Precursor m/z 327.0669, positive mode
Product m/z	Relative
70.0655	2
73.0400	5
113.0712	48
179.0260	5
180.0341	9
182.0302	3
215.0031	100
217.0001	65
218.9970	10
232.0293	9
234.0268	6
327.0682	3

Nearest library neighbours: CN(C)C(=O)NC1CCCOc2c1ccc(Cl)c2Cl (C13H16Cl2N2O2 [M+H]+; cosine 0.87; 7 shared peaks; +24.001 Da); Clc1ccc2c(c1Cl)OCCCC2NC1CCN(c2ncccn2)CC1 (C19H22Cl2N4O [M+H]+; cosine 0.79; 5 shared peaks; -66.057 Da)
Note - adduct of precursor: [M+H]+
Which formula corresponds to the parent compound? C15H16Cl2N2O2
Annotation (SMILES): C#CCCNC(=O)NC1CCCOc2c1ccc(Cl)c2Cl
Instrument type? Bruker timsTOF Pro 2
Collision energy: 20 eV
CCS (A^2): 172.1
